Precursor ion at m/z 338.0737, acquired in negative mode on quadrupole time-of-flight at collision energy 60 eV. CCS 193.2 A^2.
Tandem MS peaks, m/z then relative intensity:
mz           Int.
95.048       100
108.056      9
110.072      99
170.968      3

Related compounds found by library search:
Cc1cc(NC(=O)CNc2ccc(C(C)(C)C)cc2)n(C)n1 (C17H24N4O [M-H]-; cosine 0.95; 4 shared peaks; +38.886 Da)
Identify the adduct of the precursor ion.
[M-H]-
Neutral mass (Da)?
339.0808
Which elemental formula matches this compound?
C15H18ClN3O2S
Can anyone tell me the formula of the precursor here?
C15H17ClN3O2S-
SMILES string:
COc1ccc(CSCC(=O)Nc2cc(C)nn2C)cc1Cl
